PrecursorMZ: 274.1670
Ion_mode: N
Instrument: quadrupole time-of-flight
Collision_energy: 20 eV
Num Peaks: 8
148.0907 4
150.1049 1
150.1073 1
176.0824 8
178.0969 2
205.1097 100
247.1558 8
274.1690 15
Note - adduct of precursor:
[M-H]-
Elemental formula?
C14H21N5O
Annotate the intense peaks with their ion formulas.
247.1558 C13H19N4O-; 205.1097 C10H13N4O-; 176.0824 C9H10N3O-
Structure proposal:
c1cnc2n1CC(CNC(=O)NCC(C)(C)C#N)CC2
